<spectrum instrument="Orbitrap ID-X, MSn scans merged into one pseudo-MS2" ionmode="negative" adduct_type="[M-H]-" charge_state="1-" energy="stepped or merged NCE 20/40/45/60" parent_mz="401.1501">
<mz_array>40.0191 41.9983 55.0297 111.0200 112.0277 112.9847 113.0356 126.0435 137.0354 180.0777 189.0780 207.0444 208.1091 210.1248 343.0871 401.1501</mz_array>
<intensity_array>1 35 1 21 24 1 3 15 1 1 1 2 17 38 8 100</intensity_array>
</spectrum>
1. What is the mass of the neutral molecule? 402.1571
2. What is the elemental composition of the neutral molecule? C19H23ClN6O2
3. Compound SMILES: Cn1c(CN2CCC(C3(C)NC(=O)NC3=O)CC2)nnc1-c1ccc(Cl)cc1
